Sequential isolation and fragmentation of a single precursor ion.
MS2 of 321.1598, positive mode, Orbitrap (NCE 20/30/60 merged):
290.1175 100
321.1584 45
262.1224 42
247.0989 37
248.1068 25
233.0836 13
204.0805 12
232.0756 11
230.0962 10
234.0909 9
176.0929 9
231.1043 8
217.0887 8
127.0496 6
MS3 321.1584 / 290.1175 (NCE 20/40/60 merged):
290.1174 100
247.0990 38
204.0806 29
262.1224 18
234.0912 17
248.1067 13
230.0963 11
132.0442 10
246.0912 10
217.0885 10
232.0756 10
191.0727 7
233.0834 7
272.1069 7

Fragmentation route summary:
C20H21N2O2+, minus CH5N gives C19H16NO2+
- How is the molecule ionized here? [M+H]+
- Elemental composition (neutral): C20H20N2O2
- Report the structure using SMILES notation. COc1cccc(-c2[nH]c3ccccc3c2C2CCC(=O)N2C)c1
